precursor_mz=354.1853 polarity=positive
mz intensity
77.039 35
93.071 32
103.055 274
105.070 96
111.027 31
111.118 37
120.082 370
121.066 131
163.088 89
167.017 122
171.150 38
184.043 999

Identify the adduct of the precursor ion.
[M+H]+
Formulas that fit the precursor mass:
C17H27N3O3S (+2.0 ppm), C11H28N7O2PS (+4.9 ppm), C10H24FN9O2S (+6.4 ppm); 43 CHNOPSFCl formulas within 10 ppm
Neutral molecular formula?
C17H27N3O3S
Which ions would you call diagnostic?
77.039 = phenyl
Top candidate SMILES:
CC(NC(=O)NC1CCCCCCC1)c1cccc(S(N)(=O)=O)c1
Instrument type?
Bruker timsTOF Pro 2
CE:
40 eV
Collision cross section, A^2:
184.8
